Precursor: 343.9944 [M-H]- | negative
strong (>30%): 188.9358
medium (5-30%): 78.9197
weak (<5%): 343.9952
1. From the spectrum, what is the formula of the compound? C13H13BrFNO4
2. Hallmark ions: 78.9197 = bromide
3. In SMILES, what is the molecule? O=C(COc1ccc(Br)cc1F)NC1(C(=O)O)CCC1
4. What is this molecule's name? 1-[2-(4-bromo-2-fluorophenoxy)acetamido]cyclobutane-1-carboxylic acid
5. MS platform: Bruker timsTOF Pro 2
6. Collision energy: 20/40/60 eV combined
7. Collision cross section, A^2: 170.9
